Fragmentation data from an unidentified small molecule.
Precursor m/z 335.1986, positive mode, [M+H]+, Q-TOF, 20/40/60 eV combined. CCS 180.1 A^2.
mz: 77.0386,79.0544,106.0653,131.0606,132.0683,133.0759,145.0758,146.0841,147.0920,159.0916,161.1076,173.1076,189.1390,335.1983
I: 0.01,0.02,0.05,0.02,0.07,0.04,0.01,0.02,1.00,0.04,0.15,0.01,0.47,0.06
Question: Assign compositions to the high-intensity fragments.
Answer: 189.1390 C12H17N2+; 161.1076 C10H13N2+; 159.0916 C10H11N2+; 147.0920 C9H11N2+; 133.0759 C8H9N2+; 132.0683 C8H8N2+; 106.0653 C7H8N+
Question: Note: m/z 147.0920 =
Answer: C9H11N2+
Question: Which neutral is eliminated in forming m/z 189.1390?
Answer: C7H6N4
Question: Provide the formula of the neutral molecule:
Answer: C19H22N6
Question: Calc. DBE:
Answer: 12
Question: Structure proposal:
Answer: CC1CCN(C)c2ccccc2N1Cc1nnnn1-c1ccccc1
Question: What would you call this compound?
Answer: 2,5-dimethyl-1-[(1-phenyl-1H-1,2,3,4-tetrazol-5-yl)methyl]-2,3,4,5-tetrahydro-1H-1,5-benzodiazepine
